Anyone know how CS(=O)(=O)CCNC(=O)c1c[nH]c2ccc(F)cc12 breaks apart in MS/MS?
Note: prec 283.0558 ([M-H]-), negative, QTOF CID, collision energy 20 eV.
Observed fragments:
78.986	16	CH3O2S-
134.041	15	C8H5FN-
159.036	3	C9H4FN2-
173.052	6	C10H6FN2-
177.047	66	C9H6FN2O-
203.062	96	C11H8FN2O-
283.056	100	C12H12FN2O3S-
